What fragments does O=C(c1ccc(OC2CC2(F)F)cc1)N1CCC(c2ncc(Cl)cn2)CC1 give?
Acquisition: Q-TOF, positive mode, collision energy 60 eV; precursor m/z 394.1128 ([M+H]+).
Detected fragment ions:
197.041	2	C10H7F2O2+
147.045	5	C9H7O2+
121.029	100	C7H5O2+
93.034	19
77.020	85	C3H3F2+
